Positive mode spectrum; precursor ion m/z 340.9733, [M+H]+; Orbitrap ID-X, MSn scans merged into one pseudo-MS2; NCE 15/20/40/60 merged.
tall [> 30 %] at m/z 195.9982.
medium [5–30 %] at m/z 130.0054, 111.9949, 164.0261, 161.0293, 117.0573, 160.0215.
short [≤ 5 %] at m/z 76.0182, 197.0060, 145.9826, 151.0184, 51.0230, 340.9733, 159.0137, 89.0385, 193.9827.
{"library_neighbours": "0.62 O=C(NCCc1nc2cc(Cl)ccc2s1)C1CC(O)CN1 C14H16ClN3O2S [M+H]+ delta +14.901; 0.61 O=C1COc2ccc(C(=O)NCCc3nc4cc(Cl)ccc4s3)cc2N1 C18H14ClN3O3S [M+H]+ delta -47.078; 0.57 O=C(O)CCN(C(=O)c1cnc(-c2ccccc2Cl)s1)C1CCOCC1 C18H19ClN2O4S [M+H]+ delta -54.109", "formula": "C14H10Cl2N2S2", "name": "5-chloro-2-({4-[(5-chloro-2-pyridinyl)sulfanyl]-2-butynyl}sulfanyl)pyridine", "smiles": "Clc1ccc(SCC#CCSc2ccc(Cl)cn2)nc1"}
